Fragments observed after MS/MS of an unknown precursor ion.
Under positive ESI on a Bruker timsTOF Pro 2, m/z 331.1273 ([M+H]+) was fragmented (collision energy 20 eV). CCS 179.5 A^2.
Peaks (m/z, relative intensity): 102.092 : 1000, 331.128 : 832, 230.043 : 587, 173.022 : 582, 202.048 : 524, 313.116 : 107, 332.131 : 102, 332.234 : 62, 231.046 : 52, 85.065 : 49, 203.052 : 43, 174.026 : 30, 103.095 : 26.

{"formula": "C15H17F3N2O3", "smiles": "O=C(CNC(=O)c1ccc(C(F)(F)F)cc1)NCC1CCOC1"}
